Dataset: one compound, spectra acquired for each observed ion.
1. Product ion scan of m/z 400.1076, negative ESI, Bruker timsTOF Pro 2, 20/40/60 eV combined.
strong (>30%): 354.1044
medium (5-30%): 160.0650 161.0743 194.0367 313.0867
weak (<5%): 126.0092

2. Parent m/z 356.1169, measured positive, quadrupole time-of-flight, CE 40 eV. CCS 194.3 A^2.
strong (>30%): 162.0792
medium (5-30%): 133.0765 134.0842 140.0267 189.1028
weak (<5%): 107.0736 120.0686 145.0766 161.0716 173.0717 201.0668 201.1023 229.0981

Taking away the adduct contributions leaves 355.1094 from 400.1076 as [M+HCOO]-; 355.1096 from 356.1169 as [M+H]+.
Anyone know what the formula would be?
C19H18ClN3O2
Main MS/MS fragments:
from the [M+HCOO]- precursor, 354.1044 C19H17ClN3O2-
Which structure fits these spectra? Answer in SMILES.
O=C1CCc2cc(NC3CCN(c4cccc(Cl)c4)C3=O)ccc2N1
